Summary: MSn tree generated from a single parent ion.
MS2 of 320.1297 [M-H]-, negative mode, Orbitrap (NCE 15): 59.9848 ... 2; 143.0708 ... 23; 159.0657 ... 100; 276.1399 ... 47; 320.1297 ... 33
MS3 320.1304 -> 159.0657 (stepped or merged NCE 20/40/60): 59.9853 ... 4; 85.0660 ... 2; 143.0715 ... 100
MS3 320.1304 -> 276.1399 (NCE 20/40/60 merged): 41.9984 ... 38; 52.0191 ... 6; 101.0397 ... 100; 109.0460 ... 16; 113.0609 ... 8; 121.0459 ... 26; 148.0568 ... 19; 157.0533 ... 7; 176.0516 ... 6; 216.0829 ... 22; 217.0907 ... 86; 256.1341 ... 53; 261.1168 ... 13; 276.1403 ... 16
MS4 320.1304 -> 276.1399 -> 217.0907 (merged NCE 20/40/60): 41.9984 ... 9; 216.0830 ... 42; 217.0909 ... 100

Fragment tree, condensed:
C17H19FNO4- -(CO2)-> C16H19FNO2- -(C3H7O)-> C13H12FNO-
Proposed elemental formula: C17H20FNO4
Compound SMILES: CC1(C(=O)N2CCc3cc(F)c(C(=O)O)cc3C2)CCCOC1
